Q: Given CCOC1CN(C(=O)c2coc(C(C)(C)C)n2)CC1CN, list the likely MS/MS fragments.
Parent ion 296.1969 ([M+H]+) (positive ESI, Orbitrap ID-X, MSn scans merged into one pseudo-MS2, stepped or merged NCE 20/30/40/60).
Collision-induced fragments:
57.0698 47 C4H9+
80.0493 11 C5H6N+
82.0649 80 C5H8N+
96.0078 22 C4H2NO2+
170.0811 76
205.1335 95 C12H17N2O+
221.1284 15 C12H17N2O2+
222.1601 41 C12H20N3O+
232.1444 100 C13H18N3O+
233.1283 9 C13H17N2O2+
250.1548 39 C13H20N3O2+
296.1965 92 C15H26N3O3+
